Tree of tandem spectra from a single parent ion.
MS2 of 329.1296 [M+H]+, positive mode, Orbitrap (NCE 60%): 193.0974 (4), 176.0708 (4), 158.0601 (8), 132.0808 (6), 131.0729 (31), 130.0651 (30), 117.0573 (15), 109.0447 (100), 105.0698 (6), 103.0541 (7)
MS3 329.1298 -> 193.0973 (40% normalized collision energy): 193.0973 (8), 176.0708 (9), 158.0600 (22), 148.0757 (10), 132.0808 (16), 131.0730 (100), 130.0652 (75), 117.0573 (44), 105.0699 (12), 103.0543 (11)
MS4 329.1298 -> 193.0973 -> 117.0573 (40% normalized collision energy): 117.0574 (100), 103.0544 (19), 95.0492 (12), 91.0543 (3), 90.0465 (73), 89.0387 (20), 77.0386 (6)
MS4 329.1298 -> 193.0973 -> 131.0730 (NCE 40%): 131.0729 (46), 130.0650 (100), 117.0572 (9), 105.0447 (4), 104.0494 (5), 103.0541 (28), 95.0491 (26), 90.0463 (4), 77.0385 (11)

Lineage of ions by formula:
C18H18FN2O3+ -(C8H5FO)-> C10H13N2O2+ -(C2H6NO2)-> C8H7N+
C18H18FN2O3+ -(C8H5FO)-> C10H13N2O2+ -(CH4NO2)-> C9H9N+
Question: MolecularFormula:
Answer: C18H17FN2O3
Question: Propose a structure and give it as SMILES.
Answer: O=C(Cc1ccc(F)cc1)NCc1ccc(C(=O)O)c(C2CC2)n1
